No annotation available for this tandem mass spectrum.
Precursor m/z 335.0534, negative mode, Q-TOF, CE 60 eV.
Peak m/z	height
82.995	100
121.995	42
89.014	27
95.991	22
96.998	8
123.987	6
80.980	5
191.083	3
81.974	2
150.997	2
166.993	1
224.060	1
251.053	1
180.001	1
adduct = [M-H]-
formula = C15H16N2O3S2
smiles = C1(CNC(=O)c2ccsc2NC(=O)c2cccs2)CCCO1
